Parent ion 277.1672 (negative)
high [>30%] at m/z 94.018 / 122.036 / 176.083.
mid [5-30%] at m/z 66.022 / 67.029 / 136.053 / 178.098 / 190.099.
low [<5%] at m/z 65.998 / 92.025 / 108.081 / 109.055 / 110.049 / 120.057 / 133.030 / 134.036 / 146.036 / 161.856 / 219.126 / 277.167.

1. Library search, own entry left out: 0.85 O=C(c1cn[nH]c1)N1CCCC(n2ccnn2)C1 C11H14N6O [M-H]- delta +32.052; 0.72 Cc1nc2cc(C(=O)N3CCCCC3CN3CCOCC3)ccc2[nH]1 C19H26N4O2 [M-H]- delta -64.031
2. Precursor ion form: [M-H]-
3. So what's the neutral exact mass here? 278.1743
4. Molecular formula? C14H22N4O2
5. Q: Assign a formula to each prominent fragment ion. 176.083 C9H10N3O-, 136.053 C6H6N3O-, 122.036 C5H4N3O-, 94.018 C4H2N2O-, 66.022 C3H2N2-
6. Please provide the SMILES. O=C(c1cn[nH]c1)N1CCCC(CN2CCOCC2)C1
7. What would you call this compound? 4-{[1-(1H-pyrazole-4-carbonyl)piperidin-3-yl]methyl}morpholine
8. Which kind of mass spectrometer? Bruker timsTOF Pro 2
9. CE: 60 eV
10. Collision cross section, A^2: 167.9
